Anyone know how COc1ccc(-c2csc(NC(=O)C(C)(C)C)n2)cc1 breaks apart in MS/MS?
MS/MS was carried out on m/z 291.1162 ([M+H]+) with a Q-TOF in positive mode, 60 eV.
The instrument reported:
m/z	int %
192.036	40
180.049	10
165.040	16
165.025	13
164.041	100
163.033	33
150.014	67
149.030	17
137.030	11
134.061	9
134.019	13
133.053	18
132.057	12
132.044	12
131.061	9
122.019	43
121.065	56
121.011	20
105.057	20
104.050	19
CCS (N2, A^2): 172.8
